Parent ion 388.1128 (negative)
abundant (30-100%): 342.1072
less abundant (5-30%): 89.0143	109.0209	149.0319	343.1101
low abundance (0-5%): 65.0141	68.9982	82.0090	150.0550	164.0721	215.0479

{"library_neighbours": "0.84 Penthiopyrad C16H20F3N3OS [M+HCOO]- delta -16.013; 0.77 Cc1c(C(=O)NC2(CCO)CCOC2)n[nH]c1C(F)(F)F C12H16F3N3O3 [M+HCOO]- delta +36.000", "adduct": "[M+HCOO]-", "candidate_formulas": "C10H22FN5O3S2 (-0.6 ppm), C15H16F3N3O3 (+0.6 ppm), C19H19FNO2P (+2.5 ppm); 72 CHNOPSFCl formulas within 10 ppm", "formula": "C15H16F3N3O3", "smiles": "COc1ccc(CNC(=O)c2cnn(CC(F)(F)F)c2)cc1OC", "name": "N-[(3,4-dimethoxyphenyl)methyl]-1-(2,2,2-trifluoroethyl)-1H-pyrazole-4-carboxamide", "instrument": "Bruker timsTOF Pro 2", "collision_energy": "stepped 20/40/60 eV", "ccs": "186.7"}
